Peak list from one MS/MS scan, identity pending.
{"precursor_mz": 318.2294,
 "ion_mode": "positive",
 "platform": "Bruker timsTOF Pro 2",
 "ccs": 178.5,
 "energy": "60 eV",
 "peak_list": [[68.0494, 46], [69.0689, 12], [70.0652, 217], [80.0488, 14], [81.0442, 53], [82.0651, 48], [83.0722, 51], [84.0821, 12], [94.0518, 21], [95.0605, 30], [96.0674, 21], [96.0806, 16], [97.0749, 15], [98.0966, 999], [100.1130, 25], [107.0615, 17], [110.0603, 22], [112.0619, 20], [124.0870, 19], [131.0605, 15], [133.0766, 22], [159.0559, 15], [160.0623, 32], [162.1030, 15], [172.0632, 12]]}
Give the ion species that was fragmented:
[M+H]+
Candidate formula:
C17H27N5O
Enter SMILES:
C1C(N(C)Cc2ncccn2)CCN1C(=O)CN(CC)C1CC1
